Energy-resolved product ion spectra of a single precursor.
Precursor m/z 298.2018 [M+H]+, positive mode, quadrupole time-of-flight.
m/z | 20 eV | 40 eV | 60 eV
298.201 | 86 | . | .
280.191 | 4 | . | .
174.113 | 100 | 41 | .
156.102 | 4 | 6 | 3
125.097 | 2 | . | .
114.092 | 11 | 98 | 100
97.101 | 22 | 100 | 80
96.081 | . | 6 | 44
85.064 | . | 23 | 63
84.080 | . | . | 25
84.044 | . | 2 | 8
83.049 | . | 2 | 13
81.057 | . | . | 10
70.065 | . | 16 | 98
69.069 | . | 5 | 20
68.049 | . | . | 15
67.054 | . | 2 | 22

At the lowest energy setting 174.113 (C8H16NO3+) is the base peak; at the highest, 114.092 (C6H12NO+) is.
Assigned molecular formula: C16H27NO4. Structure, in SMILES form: CC1CCCC(C(=O)N(CCC(=O)O)CC2CCCO2)C1.
